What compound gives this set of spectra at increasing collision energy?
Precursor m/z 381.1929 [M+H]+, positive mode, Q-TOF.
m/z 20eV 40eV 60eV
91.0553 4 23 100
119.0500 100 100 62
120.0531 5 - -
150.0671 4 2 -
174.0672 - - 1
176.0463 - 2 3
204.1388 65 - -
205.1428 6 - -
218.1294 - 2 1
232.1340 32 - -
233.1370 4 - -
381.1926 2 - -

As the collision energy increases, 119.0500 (C8H7O+) gives way to 91.0553 (C7H7+) as the dominant ion.
Candidate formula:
C21H24N4O3
Predicted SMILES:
Cc1ccccc1C(=O)NC(CC(C)C)C(=O)Nc1cnc2onc(C)c2c1
Assigned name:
4-methyl-N-{3-methyl-[1,2]oxazolo[5,4-b]pyridin-5-yl}-2-[(2-methylphenyl)formamido]pentanamide
